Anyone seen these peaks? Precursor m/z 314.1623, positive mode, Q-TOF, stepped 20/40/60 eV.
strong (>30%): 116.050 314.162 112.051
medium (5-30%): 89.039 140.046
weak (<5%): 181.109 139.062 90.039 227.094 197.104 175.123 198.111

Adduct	[M+H]+
Formula	C16H19N5O2
Smiles	CCCN(Cc1ccc(C#N)cc1)C(=O)Cn1ncn(C)c1=O
